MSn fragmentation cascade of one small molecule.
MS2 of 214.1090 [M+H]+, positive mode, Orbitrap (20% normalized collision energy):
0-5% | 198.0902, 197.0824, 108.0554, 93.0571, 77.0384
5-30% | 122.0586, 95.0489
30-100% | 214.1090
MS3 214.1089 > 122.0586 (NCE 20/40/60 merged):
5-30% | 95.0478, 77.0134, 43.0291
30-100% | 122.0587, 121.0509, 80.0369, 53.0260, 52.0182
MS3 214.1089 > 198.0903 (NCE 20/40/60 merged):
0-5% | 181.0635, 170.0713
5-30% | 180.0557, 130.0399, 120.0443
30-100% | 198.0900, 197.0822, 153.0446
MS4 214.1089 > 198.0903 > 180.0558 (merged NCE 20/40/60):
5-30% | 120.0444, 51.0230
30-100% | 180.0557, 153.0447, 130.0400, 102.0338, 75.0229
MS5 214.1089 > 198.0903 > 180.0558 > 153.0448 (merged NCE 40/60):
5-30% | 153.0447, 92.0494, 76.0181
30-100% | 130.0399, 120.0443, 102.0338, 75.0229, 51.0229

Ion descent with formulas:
C11H12N5+ -(C6H6N)-> C5H6N4+
C11H12N5+ -(H2N)-> C11H10N4+ -(H4N)-> C11H6N3+ -(CHN)-> C10H5N2+
formula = C11H11N5
class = Organoheterocyclic compounds > Pyridines and derivatives > Aminopyridines and derivatives
smiles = Nc1ccc(N=Nc2ccccc2)c(N)n1
name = phenazopyridine
